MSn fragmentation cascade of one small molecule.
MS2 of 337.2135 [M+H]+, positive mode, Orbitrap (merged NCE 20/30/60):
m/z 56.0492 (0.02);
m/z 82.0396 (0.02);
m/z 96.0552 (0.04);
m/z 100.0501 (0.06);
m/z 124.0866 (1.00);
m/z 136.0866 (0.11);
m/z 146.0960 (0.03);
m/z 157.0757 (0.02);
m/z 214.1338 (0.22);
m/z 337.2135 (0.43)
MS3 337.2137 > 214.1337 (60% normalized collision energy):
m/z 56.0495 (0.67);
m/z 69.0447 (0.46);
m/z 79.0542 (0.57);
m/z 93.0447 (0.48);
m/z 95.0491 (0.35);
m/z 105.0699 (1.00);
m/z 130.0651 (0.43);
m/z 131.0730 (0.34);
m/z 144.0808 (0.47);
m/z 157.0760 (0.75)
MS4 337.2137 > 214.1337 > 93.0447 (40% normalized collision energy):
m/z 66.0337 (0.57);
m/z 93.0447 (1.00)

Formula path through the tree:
C19H25N6+ -(C6H9N3)-> C13H16N3+ -(C8H11N)-> C5H5N2+
Best-fit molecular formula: C19H24N6
Which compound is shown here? 1-(2,5-dimethylphenyl)-5-methyl-N-({5H,6H,7H,8H-[1,2,4]triazolo[4,3-a]pyridin-3-yl}methyl)-1H-pyrazol-4-amine
In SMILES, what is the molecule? Cc1ccc(C)c(-n2ncc(NCc3nnc4n3CCCC4)c2C)c1
